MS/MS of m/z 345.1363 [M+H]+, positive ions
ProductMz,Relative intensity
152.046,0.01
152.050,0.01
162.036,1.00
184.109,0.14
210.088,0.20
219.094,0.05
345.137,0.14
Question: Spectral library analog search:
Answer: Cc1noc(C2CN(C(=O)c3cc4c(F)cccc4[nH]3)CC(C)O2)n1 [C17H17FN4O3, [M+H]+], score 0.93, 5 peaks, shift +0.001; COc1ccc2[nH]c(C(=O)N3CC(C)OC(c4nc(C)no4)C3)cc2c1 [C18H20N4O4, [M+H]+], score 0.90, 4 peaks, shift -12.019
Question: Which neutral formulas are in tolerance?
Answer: C17H17FN4O3 (+1.6 ppm), C14H18F2N4O4 (-1.7 ppm), C12H23F2N2O5P (-6.5 ppm), C17H20ClF3N2 (+6.7 ppm), C13H23ClF2N2O4 (-7.0 ppm); 72 CHNOPSFCl formulas within 10 ppm
Question: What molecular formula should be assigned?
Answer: C17H17FN4O3
Question: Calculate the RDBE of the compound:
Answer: 11
Question: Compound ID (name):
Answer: 5-fluoro-2-[(2R,6R)-2-methyl-6-(3-methyl-1,2,4-oxadiazol-5-yl)morpholine-4-carbonyl]-1H-indole
Question: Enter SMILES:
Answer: Cc1noc(C2CN(C(=O)c3cc4cc(F)ccc4[nH]3)CC(C)O2)n1
Question: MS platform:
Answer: Bruker timsTOF Pro 2
Question: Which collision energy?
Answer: 20 eV
Question: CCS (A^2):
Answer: 180.4
